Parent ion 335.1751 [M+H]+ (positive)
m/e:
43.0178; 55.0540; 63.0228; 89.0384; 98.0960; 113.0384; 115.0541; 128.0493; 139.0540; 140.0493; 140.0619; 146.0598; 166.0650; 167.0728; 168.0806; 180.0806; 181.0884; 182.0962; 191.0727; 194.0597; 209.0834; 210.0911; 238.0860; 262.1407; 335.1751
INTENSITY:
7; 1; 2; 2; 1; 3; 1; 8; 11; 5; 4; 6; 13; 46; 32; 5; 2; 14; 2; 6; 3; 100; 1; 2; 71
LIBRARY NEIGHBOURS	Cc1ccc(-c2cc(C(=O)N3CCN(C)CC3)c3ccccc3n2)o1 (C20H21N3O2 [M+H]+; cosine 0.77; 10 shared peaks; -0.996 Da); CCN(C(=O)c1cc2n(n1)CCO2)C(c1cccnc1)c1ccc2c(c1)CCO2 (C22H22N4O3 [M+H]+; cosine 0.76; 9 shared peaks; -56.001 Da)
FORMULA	C21H22N2O2
FRAGMENTS	210.0911 C14H12NO+; 182.0962 C13H12N+; 168.0806 C12H10N+; 167.0728 C12H9N+; 166.0650 C12H8N+
SMILES	Cc1ccc(-c2cc(C(=O)N3CCCCCC3)c3ccccc3n2)o1
INSTRUMENT	Orbitrap ID-X, MSn scans merged into one pseudo-MS2
COLLISION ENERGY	stepped or merged NCE 20/40/60
